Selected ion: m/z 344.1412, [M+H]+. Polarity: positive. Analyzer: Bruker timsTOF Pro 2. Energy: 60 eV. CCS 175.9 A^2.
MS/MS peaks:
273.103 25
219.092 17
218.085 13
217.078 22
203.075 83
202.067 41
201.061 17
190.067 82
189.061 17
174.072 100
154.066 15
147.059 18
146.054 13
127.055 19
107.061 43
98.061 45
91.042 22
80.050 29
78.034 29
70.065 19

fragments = 203.075 C12H10FNO+, 190.067 C11H9FNO+, 174.072 C11H9FN+, 107.061 C6H7N2+, 98.061 C5H8NO+
formula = C18H18FN3O3
smiles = CN1CC(C(=O)NCc2ccnc(Oc3ccc(F)cc3)c2)CC1=O
